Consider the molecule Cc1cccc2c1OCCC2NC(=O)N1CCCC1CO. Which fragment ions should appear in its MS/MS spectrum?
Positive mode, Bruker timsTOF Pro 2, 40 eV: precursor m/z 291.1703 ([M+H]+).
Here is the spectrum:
m/z: 147.081, 145.098, 132.058, 129.071, 128.068, 127.087, 119.086, 117.070, 105.070, 102.092, 91.054, 85.065, 84.081
Intensity: 100, 7, 6, 6, 3, 7, 72, 9, 3, 31, 19, 3, 18
CCS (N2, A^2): 173.7
